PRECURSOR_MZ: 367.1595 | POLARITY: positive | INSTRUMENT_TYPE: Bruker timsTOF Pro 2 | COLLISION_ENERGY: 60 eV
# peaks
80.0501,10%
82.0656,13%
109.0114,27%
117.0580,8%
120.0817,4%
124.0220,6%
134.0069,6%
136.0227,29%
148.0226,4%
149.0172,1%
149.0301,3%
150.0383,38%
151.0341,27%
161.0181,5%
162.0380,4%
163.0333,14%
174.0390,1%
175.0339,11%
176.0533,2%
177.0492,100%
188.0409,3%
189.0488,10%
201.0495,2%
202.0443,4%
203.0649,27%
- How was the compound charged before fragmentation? [M+H]+
- What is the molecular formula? C20H22N4OS
- Functional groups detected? amide, tertiary amine, aniline nitrogen, benzene ring, piperazine, thiazole
- Any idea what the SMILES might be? Cc1ccccc1NC(=O)CN1CCN(c2nc3ccccc3s2)CC1
